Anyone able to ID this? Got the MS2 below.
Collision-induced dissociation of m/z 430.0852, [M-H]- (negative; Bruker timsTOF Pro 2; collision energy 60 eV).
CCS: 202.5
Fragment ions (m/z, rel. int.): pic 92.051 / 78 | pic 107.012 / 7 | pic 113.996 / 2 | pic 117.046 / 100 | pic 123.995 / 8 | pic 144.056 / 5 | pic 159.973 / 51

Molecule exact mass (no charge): 431.0916. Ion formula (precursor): C20H18Cl2N5O2-. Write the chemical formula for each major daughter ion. 159.973 C6H4Cl2N-; 144.056 C8H6N3-; 123.995 C6H3ClN-; 92.051 C6H6N-. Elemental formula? C20H19Cl2N5O2. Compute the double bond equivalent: 13. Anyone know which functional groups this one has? amide, benzene ring, aryl chloride. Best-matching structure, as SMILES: CCCN(CC(=O)Nc1cc(Cl)ccc1Cl)C(=O)c1cnn(-c2ccccc2)n1.
